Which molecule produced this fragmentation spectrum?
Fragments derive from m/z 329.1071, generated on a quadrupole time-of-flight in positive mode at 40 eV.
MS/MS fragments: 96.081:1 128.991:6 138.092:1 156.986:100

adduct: [M+H]+
formula: C15H18ClFN2O3
groups: amide; alcohol; benzene ring; piperidine; aryl fluoride; aryl chloride
smiles: CNC(=O)CC1(O)CCCN(C(=O)c2ccc(F)cc2Cl)C1
